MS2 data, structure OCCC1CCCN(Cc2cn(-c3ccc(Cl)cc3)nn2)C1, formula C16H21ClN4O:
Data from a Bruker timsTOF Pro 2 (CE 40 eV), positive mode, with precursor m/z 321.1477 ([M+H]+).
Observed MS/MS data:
strong (>30%): 142.123 164.027
medium (5-30%): 124.113 128.050
weak (<5%): 81.070 101.039 102.047 130.065 130.123 131.073 138.012 193.053
